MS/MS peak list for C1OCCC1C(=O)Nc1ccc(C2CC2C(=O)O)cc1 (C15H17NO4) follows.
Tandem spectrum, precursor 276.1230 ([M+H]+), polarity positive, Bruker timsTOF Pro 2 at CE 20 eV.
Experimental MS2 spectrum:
71.049 = 6 [C4H7O+]
99.044 = 24 [C5H7O2+]
132.082 = 11 [C9H10N+]
160.076 = 100 [C10H10NO+]
178.087 = 29 [C10H12NO2+]
258.114 = 14 [C15H16NO3+]
276.124 = 12 [C15H18NO4+]
Collision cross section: 172.1
